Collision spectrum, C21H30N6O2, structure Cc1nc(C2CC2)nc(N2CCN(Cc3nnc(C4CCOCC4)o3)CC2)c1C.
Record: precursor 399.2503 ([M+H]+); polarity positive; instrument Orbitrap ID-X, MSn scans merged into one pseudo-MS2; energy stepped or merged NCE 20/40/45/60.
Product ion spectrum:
BIG PEAKS (30-100%): 190.134,245.176. MID-SIZE PEAKS (5-30%): 164.118,399.250,216.150,82.065,188.118,68.049,106.052,108.068,80.049,147.092,106.065. SMALL PEAKS (0-5%): 94.065,53.039,121.076,98.084,123.092,161.095,56.049.
